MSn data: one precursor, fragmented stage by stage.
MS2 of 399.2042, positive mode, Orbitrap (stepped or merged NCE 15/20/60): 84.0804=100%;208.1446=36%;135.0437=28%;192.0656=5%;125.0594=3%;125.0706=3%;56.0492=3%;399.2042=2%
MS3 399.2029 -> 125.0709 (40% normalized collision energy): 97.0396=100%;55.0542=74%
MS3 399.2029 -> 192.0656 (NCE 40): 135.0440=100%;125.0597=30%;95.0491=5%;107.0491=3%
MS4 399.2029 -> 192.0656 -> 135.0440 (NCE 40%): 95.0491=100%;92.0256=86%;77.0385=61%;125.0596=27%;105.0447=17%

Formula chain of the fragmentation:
C21H27N4O4+ -(C15H18N2O3)-> C6H9N2O+
C21H27N4O4+ -(C11H17N3O)-> C10H10NO3+ -(C2H3NO)-> C8H7O2+
1. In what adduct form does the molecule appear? [M+H]+
2. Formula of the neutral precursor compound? C21H26N4O4
3. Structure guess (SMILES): COc1cccc(C(=O)NCC(=O)N2CCCCC2c2nnc(C3CCC3)o2)c1
